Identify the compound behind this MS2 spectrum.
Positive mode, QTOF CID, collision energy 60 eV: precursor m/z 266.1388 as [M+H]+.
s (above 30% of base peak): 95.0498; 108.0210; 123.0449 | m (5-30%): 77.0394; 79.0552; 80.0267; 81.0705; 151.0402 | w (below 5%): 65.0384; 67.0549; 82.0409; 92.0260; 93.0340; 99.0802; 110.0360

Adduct [M+H]+ -> M = 266.1388 - 1.0073 = 265.1315 Da
With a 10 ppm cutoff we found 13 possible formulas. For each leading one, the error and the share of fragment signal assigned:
C14H19NO4 +0.4 ppm, 100%
C7H19N7O2S -2.2 ppm, 59%
C8H20N5O3P +4.3 ppm, 75%
C7H16FN7O3 +6.3 ppm, 77%
C12H16FN5O -8.9 ppm, 100%
Coverage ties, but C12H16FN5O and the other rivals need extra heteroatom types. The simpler C14H19NO4 is right (+0.4 ppm; RDBE 6).
MS2 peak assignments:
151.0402 C8H7O3+, loss of C6H13NO
123.0449 C7H7O2+, loss of C7H13NO2
108.0210 C6H4O2+, loss of C8H16NO2
95.0498 C6H7O+, loss of C8H13NO3
81.0705 C6H9+, loss of C8H11NO4
80.0267 C5H4O+, loss of C9H16NO3
79.0552 C6H7+, loss of C8H13NO4
Proposed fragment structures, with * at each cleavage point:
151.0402 *C(=O)c1cc(OC)ccc1O
123.0449 *c1cc(OC)ccc1O
108.0210 *Oc1ccc(O)c(*)c1
95.0498 *c1ccc(O)c(*)c1
Taken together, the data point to COc1ccc(O)c(C(=O)NC2CCCOCC2)c1 (C14H19NO4).
